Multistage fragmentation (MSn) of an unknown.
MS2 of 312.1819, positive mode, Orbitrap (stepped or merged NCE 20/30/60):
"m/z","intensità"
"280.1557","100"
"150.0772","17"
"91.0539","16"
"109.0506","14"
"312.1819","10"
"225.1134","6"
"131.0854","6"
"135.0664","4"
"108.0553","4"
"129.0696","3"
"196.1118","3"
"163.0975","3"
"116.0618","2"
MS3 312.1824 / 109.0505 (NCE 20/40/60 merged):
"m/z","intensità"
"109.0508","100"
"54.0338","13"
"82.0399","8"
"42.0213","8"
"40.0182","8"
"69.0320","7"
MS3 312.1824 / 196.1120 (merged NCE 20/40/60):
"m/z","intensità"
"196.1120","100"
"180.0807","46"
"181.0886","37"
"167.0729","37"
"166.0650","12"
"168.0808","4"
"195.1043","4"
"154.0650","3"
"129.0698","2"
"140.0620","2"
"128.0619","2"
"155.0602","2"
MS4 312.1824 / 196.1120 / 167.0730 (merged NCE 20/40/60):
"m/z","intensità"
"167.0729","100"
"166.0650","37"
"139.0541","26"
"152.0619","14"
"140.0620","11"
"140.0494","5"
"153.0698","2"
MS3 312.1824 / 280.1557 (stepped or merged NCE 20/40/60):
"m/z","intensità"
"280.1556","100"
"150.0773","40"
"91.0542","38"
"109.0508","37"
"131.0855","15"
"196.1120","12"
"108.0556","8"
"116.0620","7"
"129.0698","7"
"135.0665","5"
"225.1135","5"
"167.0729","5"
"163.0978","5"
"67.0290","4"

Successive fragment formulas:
C17H22N5O+, minus CH4O gives C16H18N5+
- Which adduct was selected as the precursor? [M+H]+
- Anyone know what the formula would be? C17H21N5O
- Any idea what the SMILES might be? CCC(CNc1cc(C)nc2ncnn12)(OC)c1ccccc1
